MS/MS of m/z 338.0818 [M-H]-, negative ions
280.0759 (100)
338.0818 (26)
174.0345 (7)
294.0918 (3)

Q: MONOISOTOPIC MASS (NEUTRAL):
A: 339.0889
Q: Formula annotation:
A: C14H17N3O5S
Q: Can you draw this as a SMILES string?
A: Cc1cnn(C)c1S(=O)(=O)NCc1cccc(OCC(=O)O)c1
Q: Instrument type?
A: Orbitrap ID-X
Q: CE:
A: NCE 20%
